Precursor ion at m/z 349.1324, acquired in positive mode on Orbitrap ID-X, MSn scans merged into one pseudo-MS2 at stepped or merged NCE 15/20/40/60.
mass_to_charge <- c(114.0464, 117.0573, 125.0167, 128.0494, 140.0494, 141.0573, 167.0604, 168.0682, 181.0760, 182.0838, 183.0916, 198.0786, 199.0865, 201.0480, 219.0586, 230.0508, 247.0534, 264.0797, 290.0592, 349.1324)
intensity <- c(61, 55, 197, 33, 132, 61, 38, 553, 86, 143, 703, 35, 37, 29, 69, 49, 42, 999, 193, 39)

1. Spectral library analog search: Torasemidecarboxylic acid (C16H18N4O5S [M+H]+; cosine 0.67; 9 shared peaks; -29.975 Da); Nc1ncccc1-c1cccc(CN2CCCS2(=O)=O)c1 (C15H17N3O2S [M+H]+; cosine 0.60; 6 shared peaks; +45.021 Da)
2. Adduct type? [M+H]+
3. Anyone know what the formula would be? C16H20N4O3S
4. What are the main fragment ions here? 290.0592 C13H12N3O3S+, 264.0797 C12H14N3O2S+, 247.0534 C12H11N2O2S+, 230.0508 C12H10N2OS+, 219.0586 C11H11N2OS+, 183.0916 C12H11N2+, 181.0760 C12H9N2+, 167.0604 C11H7N2+
5. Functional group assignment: aniline nitrogen; sulfonamide; urea; benzene ring; pyridine
6. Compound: Torasemide
7. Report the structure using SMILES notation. Cc1cccc(Nc2ccncc2S(=O)(=O)NC(=O)NC(C)C)c1
